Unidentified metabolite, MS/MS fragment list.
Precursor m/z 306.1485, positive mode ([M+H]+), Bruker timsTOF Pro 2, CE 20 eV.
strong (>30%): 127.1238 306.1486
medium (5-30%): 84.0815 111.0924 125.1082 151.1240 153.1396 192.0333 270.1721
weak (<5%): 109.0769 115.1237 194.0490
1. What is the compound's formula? C15H20ClN5
2. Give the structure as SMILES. CCN1CCN(C2CN(c3ncc(C#N)cc3Cl)C2)CC1
